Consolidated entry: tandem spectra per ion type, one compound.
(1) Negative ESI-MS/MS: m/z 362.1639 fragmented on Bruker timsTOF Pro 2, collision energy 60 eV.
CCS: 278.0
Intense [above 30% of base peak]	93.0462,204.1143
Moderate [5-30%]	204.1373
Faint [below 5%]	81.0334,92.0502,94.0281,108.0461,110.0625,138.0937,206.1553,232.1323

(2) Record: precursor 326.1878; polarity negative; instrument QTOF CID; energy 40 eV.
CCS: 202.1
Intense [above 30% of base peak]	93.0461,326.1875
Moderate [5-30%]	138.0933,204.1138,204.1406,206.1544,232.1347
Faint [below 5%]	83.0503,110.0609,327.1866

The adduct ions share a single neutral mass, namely 327.1945 from 362.1639 as [M+Cl]-, 327.1951 from 326.1878 as [M-H]-.
{"formula": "C19H25N3O2", "fragments": "from the [M-H]- precursor, 232.1347 C14H18NO2-, 204.1406 C13H18NO-, 204.1138 C11H14N3O-, 138.0933 C8H12NO-, 93.0461 C5H5N2-", "smiles": "O=C(Nc1ccncc1)C1CCN(C(=O)C2C3CCCCC32)CC1"}
